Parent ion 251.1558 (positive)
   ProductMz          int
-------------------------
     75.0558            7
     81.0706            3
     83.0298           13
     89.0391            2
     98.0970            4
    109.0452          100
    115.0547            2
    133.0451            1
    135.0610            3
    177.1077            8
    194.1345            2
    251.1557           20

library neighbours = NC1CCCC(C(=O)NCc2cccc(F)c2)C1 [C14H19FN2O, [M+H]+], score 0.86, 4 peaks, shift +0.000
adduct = [M+H]+
formula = C14H19FN2O
diagnostic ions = 109.0452 = fluorobenzyl
smiles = CNC(=O)NCC1(c2ccc(F)cc2)CCCC1
instrument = Bruker timsTOF Pro 2
collision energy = stepped 20/40/60 eV
ccs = 156.7
